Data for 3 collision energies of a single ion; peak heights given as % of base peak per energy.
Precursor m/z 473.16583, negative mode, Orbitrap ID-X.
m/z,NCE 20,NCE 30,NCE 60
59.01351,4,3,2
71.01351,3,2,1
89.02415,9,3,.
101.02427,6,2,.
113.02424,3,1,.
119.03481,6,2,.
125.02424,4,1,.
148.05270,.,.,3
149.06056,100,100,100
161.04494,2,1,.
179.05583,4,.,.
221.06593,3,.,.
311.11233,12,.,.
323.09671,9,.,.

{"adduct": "[M-H]-", "formula": "C21H30O12", "smiles": "C=CCc1ccc(OC2OC(CO)C(O)C(O)C2O)c(OC2OC(CO)C(O)C(O)C2O)c1", "name": "3,4-Dihydroxyallylbenzene 3,4-di-O-glucoside", "reported_from": "Piper retrofractum, Alpinia officinarum"}
